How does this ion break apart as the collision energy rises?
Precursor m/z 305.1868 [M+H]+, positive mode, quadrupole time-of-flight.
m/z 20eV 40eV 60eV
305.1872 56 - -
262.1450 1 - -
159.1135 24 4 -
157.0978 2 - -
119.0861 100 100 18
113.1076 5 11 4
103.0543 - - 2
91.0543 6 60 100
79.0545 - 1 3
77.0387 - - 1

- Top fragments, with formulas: 159.1135 C7H15N2O2+, 119.0861 C9H11+, 113.1076 C6H13N2+
- Molecular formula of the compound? C17H24N2O3
- Report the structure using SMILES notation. CC(C(=O)O)N1CCN(C(=O)C(C)(C)c2ccccc2)CC1
